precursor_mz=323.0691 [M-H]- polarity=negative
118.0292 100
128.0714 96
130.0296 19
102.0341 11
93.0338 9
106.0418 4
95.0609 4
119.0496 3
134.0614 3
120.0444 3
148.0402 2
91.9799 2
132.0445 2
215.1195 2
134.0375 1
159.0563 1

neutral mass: 324.0780
formula: C14H16N2O5S
fragments: 130.0296 C8H4NO-; 128.0714 C6H10NO2-; 118.0292 C7H4NO-
groups: carboxylic acid, sulfonamide, benzene ring, pyrrolidine
smiles: CC1CN(S(=O)(=O)Cc2noc3ccccc23)CC1C(=O)O
instrument: Bruker timsTOF Pro 2
collision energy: 40 eV
ccs: 169.3
